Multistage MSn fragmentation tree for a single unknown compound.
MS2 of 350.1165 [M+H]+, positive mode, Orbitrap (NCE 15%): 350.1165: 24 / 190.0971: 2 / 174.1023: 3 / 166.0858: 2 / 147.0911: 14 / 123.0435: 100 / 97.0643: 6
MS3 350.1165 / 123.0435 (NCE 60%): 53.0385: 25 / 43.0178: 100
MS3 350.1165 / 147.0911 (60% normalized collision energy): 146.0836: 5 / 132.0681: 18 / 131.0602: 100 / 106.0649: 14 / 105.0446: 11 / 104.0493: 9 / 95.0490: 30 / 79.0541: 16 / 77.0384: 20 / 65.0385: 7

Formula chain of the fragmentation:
C16H20N3O4S+, minus C9H13N3O2S gives C7H7O2+
C16H20N3O4S+, minus C7H9NO4S gives C9H11N2+
FORMULA	C16H19N3O4S
SMILES	Cc1cc(C(=O)NCCN2c3ccccc3N(C)S2(=O)=O)c(C)o1
